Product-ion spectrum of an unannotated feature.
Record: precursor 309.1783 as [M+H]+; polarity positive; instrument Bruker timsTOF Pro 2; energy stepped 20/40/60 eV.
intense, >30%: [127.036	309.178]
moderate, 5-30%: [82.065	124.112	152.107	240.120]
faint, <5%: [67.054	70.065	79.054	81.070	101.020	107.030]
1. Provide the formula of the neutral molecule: C17H22F2N2O
2. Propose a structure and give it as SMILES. CN(Cc1ccc(F)cc1F)C(=O)C1CCCNC1C1CC1
